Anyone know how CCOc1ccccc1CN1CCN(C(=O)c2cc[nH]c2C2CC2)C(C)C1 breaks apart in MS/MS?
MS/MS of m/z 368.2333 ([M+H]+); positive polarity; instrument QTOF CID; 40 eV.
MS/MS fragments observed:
77.0393 (48, C6H5+), 79.0549 (125, C6H7+), 91.0549 (170, C7H7+), 106.0657 (999, C7H8N+), 107.0864 (65, C8H11+), 134.0605 (599, C8H8NO+), 135.0810 (684, C9H11O+), 235.1812 (71, C14H23N2O+)
CCS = 193.5
